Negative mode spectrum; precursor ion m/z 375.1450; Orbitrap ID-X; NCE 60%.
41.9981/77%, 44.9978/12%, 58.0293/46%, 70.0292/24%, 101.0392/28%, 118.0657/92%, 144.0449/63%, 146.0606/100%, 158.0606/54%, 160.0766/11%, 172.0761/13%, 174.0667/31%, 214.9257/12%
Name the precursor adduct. [M-H]-
Mass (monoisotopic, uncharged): 376.1535
Which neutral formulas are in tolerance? C15H25ClN4O5 (+2.5 ppm), C13H30ClFN4OS2 (-2.9 ppm), C21H20N4O3 (-3.4 ppm); 53 CHNOPSFCl formulas within 5 ppm
Give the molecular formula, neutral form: C21H20N4O3
Which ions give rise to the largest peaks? 158.0606 C10H8NO-; 146.0606 C9H8NO-; 144.0449 C9H6NO-; 118.0657 C8H8N-; 41.9981 CNO-
Structurally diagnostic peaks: 41.9981 = cyanate
Which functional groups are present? amide; lactam; benzene ring; pyrazole
Annotation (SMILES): c1cccc2c1CC(CCC(=O)Nc1c(-c3ccccc3)[nH][nH]c1=O)C(=O)N2
